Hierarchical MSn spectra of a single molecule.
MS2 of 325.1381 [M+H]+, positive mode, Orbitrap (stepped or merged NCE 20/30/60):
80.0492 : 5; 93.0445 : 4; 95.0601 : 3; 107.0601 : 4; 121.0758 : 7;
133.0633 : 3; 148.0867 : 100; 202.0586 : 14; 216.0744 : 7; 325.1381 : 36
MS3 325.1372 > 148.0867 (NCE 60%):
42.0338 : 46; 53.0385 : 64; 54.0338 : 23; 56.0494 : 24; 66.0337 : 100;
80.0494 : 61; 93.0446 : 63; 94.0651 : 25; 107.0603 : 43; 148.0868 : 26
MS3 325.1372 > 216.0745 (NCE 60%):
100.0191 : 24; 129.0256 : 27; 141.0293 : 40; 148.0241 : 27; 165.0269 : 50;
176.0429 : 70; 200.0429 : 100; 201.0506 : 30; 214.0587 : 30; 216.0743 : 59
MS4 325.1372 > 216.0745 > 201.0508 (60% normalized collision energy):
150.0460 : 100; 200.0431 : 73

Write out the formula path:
C14H16F3N6+ -(C6H6F3N3)-> C8H10N3+
C14H16F3N6+ -(C5H7N3)-> C9H9F3N3+ -(CH3)-> C8H6F3N3+
Formula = C14H15F3N6
Smiles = Cc1ccc(N2CC(N(C)c3nccc(C(F)(F)F)n3)C2)nn1
